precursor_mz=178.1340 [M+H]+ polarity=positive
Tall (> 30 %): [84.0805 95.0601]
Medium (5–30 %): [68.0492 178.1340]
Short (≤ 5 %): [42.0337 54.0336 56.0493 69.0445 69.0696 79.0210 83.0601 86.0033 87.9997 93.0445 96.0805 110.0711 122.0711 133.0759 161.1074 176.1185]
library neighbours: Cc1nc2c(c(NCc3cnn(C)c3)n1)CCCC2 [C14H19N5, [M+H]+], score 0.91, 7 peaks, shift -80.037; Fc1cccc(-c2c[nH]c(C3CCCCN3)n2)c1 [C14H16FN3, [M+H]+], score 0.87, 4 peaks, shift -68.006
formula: C10H15N3
diagnostic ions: 84.0805 = tetrahydropyridinium (piperidine type)
groups: piperidine
smiles: Cc1nccnc1N1CCCCC1
name: Modaline
instrument: Orbitrap ID-X
collision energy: NCE 45%
